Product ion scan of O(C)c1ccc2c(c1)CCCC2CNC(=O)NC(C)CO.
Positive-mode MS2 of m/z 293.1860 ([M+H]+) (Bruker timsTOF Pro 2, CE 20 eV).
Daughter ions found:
76.0767 (44) = C3H10NO+, 175.1126 (100) = C12H15O+, 192.1389 (4) = C12H18NO+, 218.1185 (16) = C13H16NO2+, 293.1865 (13) = C16H25N2O3+
Collision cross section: 163.5
